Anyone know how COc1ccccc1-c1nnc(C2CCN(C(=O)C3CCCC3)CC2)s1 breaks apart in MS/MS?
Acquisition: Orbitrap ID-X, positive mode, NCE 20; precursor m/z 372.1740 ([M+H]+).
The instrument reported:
| 69.0697 | 29 | <C5H9+>
| 276.1166 | 579 | <C14H18N3OS+>
| 354.1631 | 38 | <C20H24N3OS+>
| 372.1737 | 999 | <C20H26N3O2S+>
